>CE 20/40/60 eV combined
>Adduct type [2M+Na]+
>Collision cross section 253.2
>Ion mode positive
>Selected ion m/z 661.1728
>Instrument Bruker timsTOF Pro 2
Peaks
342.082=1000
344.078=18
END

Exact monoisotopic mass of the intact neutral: 319.0912. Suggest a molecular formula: C13H21NO4S2.
